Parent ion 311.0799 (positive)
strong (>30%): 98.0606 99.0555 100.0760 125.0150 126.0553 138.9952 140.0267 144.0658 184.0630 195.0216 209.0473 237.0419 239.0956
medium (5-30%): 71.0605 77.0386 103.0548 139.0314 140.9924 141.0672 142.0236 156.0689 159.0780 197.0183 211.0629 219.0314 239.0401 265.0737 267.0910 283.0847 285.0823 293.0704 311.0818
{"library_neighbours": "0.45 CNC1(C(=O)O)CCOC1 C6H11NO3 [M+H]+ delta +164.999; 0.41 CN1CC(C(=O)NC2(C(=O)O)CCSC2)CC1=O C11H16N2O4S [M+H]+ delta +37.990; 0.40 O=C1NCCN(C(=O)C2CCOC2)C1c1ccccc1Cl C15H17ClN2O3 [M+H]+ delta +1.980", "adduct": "[M+H]+", "formula": "C14H15ClN2O4", "fragments": "237.0419 C11H10ClN2O2+; 184.0630 C11H8N2O+; 144.0658 C6H10NO3+; 100.0760 C5H10NO+; 99.0555 C4H7N2O+", "smiles": "CC(C(=O)O)C(=O)N1CCNC(=O)C1c1ccccc1Cl", "instrument": "Bruker timsTOF Pro 2", "collision_energy": "stepped 20/40/60 eV", "ccs": "164.4"}
